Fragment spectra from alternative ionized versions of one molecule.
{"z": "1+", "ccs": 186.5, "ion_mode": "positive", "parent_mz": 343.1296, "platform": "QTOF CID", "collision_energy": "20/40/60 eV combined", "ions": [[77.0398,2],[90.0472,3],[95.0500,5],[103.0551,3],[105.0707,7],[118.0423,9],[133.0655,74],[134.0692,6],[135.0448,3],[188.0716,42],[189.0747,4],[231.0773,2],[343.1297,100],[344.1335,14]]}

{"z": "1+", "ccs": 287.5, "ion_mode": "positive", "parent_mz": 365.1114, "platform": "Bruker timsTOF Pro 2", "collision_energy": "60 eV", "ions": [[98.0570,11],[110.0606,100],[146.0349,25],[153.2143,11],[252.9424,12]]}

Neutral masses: 342.1223 from 343.1296 as [M+H]+; 342.1222 from 365.1114 as [M+Na]+.
- Neutral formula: C18H18N2O5
- Label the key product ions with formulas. from the [M+H]+ precursor, 188.0716 C11H10NO2+, 95.0500 C6H7O+
- Structure, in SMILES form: COc1cccc(-c2cnc(CN3C(=O)OC4(CCCC4)C3=O)o2)c1
- What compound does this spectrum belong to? 3-{[5-(3-methoxyphenyl)-1,3-oxazol-2-yl]methyl}-1-oxa-3-azaspiro[4.4]nonane-2,4-dione
